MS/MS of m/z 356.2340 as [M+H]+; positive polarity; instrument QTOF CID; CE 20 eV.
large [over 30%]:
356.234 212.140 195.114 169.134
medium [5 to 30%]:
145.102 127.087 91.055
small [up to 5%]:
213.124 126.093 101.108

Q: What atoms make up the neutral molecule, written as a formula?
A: C21H29N3O2
Q: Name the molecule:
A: 4-cyclopropanecarbonyl-N-(1-cyclopropyl-2-phenylethyl)-1,4-diazepane-1-carboxamide
Q: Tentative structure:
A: O=C(NC(Cc1ccccc1)C1CC1)N1CCCN(C(=O)C2CC2)CC1
